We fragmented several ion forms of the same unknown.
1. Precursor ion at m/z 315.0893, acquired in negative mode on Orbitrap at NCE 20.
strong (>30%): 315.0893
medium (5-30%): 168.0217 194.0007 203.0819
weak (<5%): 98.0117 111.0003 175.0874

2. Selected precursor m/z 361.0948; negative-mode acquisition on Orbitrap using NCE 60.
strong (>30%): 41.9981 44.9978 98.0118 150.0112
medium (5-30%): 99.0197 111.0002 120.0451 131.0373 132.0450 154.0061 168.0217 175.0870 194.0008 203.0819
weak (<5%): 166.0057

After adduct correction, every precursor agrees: 316.0966 from 315.0893 as [M-H]-, 316.0966 from 361.0948 as [M+HCOO]-.
Formula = C17H17ClN2O2
Fragments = from the [M-H]- precursor, 203.0819 C11H11N2O2-; 194.0007 C9H5ClNO2-; 168.0217 C8H7ClNO-
Smiles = CC(NC(=O)CNC(=O)c1cccc(Cl)c1)c1ccccc1
